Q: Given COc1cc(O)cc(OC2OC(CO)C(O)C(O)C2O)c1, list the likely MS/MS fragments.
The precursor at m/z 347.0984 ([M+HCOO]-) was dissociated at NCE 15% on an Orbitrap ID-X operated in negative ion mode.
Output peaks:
0-5% at m/z 101.0242 [C4H5O3-],163.0397 [C9H7O3-].
5-30% at m/z 44.9979 [CHO2-],161.0453 [C6H9O5-],347.0963.
30-100% at m/z 139.0399 [C7H7O3-],301.0914 [C13H17O8-].
